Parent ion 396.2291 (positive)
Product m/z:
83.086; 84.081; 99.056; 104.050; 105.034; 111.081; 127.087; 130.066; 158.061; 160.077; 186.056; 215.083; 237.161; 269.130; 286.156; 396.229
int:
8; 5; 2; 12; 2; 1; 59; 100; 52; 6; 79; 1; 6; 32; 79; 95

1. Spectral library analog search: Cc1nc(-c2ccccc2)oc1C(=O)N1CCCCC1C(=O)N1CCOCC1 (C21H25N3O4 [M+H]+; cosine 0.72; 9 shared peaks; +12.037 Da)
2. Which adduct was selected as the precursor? [M+H]+
3. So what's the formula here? C23H29N3O3
4. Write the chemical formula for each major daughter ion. 286.156 C16H20N3O2+; 186.056 C11H8NO2+; 158.061 C10H8NO+; 130.066 C9H8N+; 127.087 C6H11N2O+
5. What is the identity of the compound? 2-cyclopentyl-N-[1-(4-methyl-2-phenyl-1,3-oxazole-5-carbonyl)piperidin-4-yl]acetamide
6. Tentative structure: C(C(=O)NC1CCN(C(=O)c2oc(-c3ccccc3)nc2C)CC1)C1CCCC1
7. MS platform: Bruker timsTOF Pro 2
8. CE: stepped 20/40/60 eV
9. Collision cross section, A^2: 199.2
